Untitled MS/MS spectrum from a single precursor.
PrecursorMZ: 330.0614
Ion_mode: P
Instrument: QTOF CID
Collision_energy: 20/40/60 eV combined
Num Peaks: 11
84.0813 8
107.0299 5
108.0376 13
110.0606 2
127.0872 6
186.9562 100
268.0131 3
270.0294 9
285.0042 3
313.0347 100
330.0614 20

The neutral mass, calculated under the [M+H]+ assumption, is 330.0614 - 1.0073 = 329.0541 Da.
Allowing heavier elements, C13H17BrFN3O fits at +0.7 ppm (RDBE 6).
Reading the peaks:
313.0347 C13H15BrFN2O+, loss of ammonia (H3N)
270.0294 C12H14BrFN+, loss of CH4N2O
186.9562 C7H5BrF+, loss of C6H13N3O
108.0376 C7H5F+, loss of C6H13BrN3O
84.0813 C5H10N+, loss of C8H8BrFN2O; tetrahydropyridinium (piperidine type)
Here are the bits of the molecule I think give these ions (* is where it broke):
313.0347 *C(=O)N1CCC(NCc2cc(Br)ccc2F)CC1
270.0294 *CCC(CC*)NCc1cc(Br)ccc1F
186.9562 *Cc1cc(Br)ccc1F
108.0376 *Cc1cc(*)ccc1F
Output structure NC(=O)N1CCC(NCc2cc(Br)ccc2F)CC1, formula C13H17BrFN3O.
